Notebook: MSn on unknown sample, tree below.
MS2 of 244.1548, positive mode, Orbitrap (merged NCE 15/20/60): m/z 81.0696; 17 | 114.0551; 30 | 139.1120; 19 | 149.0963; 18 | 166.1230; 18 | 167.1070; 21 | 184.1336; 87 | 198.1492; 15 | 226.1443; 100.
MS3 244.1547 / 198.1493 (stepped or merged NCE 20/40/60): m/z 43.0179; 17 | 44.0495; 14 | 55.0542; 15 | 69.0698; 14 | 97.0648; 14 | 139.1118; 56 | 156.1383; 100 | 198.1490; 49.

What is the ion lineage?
C12H22NO4+, minus CH2O2 gives C11H20NO2+
What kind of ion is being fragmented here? [M+H]+. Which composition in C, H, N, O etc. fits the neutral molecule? C12H21NO4. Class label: Fatty Acyls / Fatty acids and conjugates. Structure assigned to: 8-acetamido-2-methyl-7-oxononanoic acid. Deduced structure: CC(=O)NC(C)C(=O)CCCCC(C)C(=O)O.
